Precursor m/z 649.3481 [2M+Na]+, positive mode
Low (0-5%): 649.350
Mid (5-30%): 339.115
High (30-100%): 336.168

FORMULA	C18H23N3O2
INSTRUMENT	Bruker timsTOF Pro 2
COLLISION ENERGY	stepped 20/40/60 eV
CCS	263.7
